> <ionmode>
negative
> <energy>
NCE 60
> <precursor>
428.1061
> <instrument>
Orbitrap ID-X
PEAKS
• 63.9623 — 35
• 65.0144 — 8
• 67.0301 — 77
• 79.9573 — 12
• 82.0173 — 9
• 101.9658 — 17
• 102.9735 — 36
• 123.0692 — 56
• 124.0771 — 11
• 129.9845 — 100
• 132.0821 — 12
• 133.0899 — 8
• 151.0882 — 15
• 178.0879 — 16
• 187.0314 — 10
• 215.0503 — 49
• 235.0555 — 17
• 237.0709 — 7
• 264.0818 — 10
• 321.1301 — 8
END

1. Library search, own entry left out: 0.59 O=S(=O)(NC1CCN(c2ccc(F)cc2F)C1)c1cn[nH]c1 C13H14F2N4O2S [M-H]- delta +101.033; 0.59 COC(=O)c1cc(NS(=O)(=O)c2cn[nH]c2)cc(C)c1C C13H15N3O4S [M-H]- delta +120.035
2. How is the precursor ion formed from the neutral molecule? [M+Cl]-
3. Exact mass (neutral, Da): 393.1358
4. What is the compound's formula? C18H23N3O5S
5. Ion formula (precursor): C18H23ClN3O5S-
6. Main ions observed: 235.0555 C11H11N2O2S-; 178.0879 C10H12NO2-; 151.0882 C8H11N2O-; 67.0301 C3H3N2-; 63.9623 O2S-
7. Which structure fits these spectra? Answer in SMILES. CN(c1cccc(CCC(=O)O)c1)S(=O)(=O)c1cnn(C2CCOCC2)c1
